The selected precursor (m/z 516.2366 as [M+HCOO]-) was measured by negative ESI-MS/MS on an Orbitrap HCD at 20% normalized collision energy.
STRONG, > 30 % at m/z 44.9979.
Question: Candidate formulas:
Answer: C26H29N7O2 (+0.3 ppm), C25H42ClNOS2 (-2.6 ppm), C25H33N3O6 (+3.1 ppm), C24H34N5O3P (-3.2 ppm), C21H37F4N3S2 (+4.0 ppm); 71 CHNOPSFCl formulas within 5 ppm
Question: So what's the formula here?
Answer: C26H29N7O2
Question: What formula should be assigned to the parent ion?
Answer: C27H30N7O4-
Question: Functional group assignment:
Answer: amide; benzene ring; pyridine; piperazine
Question: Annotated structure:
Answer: Cc1cc(C)cc(-n2ccn3c(CCCC(=O)N4CCN(c5ccccn5)CC4)nnc3c2=O)c1
